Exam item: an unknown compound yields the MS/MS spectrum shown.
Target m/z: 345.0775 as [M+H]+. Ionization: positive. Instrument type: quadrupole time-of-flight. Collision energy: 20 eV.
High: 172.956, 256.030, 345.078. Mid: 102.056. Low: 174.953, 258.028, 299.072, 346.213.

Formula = C15H18Cl2N2O3
Groups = carboxylic acid; amide; tertiary amine; benzene ring; piperidine; aryl chloride
Smiles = CN(CC(=O)O)C1CCN(C(=O)c2c(Cl)cccc2Cl)CC1
Name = 2-{[1-(2,6-dichlorobenzoyl)piperidin-4-yl](methyl)amino}acetic acid
